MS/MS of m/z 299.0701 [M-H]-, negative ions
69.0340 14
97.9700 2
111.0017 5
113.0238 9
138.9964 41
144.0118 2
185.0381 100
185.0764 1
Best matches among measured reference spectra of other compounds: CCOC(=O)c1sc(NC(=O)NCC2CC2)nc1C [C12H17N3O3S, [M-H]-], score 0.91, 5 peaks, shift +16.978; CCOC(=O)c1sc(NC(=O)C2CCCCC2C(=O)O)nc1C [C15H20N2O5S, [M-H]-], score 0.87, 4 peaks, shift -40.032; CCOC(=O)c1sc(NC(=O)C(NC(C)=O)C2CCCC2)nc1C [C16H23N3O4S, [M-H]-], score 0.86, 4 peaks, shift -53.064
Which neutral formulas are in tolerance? C15H12F4O2 (+0.1 ppm), C10H18F2N2O2S2 (-1.3 ppm), C15H13ClN4O (-1.4 ppm), C12H16N2O5S (-2.1 ppm), C18H14F2S (-3.5 ppm); 29 CHNOPSFCl formulas within 5 ppm
Composition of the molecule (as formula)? C12H16N2O5S
Compute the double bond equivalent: 6
Give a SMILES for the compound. CCOC(=O)c1sc(NC(=O)CCCC(=O)O)nc1C
Which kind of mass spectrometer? Orbitrap ID-X
Which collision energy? NCE 30%
